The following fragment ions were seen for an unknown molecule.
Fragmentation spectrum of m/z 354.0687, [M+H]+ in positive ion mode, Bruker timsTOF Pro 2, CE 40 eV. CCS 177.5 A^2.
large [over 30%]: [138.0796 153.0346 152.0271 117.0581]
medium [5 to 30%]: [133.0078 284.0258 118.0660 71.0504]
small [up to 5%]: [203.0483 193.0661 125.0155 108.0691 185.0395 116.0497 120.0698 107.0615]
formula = C15H16ClN3O3S
smiles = O=S(=O)(c1cnn(C2CCOC2)c1)N1CCc2c(Cl)cccc21
name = 4-chloro-1-{[1-(oxolan-3-yl)-1H-pyrazol-4-yl]sulfonyl}-2,3-dihydro-1H-indole
